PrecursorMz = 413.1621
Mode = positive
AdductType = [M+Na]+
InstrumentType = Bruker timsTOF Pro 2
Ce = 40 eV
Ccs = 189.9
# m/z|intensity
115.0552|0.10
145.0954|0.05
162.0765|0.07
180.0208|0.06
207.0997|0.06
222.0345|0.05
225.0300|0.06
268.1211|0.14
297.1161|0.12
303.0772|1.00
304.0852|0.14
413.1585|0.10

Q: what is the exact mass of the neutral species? 390.1726
Identify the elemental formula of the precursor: C19H26N4NaO3S+
Peak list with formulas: 303.0772 C13H16N2NaO3S+; 225.0300 C7H10N2NaO3S+; 162.0765 C7H11N2NaO+
State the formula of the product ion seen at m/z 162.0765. C7H11N2NaO+
Product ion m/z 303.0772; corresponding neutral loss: C6H10N2
Formula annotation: C19H26N4O3S
Rings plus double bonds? 9
Substructures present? amide, sulfonamide, benzene ring, piperazine, pyrazole
Top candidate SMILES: Cc1nn(CCC(=O)N2CCN(S(=O)(=O)c3ccccc3)CC2)c(C)c1C
